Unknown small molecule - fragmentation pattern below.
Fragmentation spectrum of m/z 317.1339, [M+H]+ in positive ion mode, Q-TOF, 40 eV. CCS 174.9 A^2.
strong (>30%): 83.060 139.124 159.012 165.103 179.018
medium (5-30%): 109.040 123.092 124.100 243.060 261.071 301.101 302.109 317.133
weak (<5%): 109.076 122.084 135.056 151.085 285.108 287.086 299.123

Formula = C12H15F3N6O
Name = 3-tert-butyl-1-methyl-N-[5-(trifluoromethyl)-4H-1,2,4-triazol-3-yl]-1H-pyrazole-5-carboxamide
Smiles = Cn1nc(C(C)(C)C)cc1C(=O)Nc1nnc(C(F)(F)F)[nH]1
